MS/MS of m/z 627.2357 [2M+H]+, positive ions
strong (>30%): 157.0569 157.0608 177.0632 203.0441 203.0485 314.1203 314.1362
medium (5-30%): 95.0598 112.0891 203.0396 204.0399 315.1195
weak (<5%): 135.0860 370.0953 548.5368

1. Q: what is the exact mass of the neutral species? 313.1150
2. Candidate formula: C13H14F3N5O
3. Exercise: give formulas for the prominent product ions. 157.0569 C7H7F2N2+, 95.0598 C5H7N2+
4. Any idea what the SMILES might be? c1(CCNC(=O)Nc2cnc(C(F)(F)F)c(C)c2)cn[nH]c1
5. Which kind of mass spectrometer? Bruker timsTOF Pro 2
6. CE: 60 eV
7. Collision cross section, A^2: 217.2
